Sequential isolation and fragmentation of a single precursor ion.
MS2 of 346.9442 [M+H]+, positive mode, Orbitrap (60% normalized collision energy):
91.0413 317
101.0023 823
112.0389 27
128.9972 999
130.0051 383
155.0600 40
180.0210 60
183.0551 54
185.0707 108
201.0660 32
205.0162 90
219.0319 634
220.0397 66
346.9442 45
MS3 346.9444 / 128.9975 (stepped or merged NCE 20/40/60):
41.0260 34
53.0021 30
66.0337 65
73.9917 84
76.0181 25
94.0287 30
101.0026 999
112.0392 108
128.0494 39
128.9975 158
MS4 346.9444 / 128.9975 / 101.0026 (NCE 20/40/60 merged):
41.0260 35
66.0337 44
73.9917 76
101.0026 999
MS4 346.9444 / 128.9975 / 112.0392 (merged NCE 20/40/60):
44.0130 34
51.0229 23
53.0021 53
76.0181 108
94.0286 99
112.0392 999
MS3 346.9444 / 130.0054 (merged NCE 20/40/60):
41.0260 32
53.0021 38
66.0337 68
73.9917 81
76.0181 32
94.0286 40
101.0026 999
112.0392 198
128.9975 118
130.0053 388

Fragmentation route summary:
C11H9ClIN2O+, minus C6H5IN gives C5H4ClNO+, minus CO gives C4H4ClN+
C11H9ClIN2O+, minus C6H4IN gives C5H5ClNO+
Formula: C11H8ClIN2O
Smiles: Cc1nc(I)ccc1Oc1ccnc(Cl)c1
